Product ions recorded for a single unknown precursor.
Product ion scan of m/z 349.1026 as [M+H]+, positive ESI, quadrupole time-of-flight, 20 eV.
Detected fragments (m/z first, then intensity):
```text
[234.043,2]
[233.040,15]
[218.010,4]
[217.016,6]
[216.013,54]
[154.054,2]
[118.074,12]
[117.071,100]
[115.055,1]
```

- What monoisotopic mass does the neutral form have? 348.0944
- Deduce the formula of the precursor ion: C17H18FN2O3S+
- Assign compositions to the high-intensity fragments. 216.013 C8H7FNO3S+
- Lost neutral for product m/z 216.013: C9H11N
- Chemical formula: C17H17FN2O3S
- Equivalents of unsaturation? 10
- Proper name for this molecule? N-[(1R)-2,3-dihydro-1H-inden-1-yl]-5-fluoro-2-methanesulfonamidobenzamide
- Translate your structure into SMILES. CS(=O)(=O)Nc1ccc(F)cc1C(=O)NC1CCc2ccccc21
